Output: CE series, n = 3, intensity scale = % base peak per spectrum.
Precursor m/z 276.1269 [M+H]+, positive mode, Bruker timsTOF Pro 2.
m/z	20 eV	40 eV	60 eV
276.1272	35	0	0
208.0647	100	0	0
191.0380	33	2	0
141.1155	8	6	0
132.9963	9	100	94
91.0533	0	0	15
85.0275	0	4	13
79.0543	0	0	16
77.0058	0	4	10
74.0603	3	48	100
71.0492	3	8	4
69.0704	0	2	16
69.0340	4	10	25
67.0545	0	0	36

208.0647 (C7H14NO4S+) is most intense at low collision energy but is overtaken by 74.0603 (C3H8NO+) at high collision energy.
fragments	208.0647 C7H14NO4S+; 191.0380 C7H11O4S+; 132.9963 C4H5O3S+; 74.0603 C3H8NO+; 69.0704 C5H9+; 69.0340 C4H5O+; 67.0545 C5H7+
formula	C12H21NO4S
smiles	CC(C(=O)NC1CCCC1)S(=O)(=O)C1CCOC1
name	N-cyclopentyl-2-(oxolane-3-sulfonyl)propanamide
